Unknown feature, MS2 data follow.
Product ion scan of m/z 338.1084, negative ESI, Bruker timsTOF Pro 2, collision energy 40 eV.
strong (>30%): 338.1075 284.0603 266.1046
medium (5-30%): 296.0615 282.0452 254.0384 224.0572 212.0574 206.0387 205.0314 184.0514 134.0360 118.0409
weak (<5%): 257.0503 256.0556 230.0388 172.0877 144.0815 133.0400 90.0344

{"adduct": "[M-H]-", "formula": "C17H17N5OS", "smiles": "Cc1csc(-c2cnc(C=Cc3ccnn3CC3CC3)[nH]c2=O)n1"}
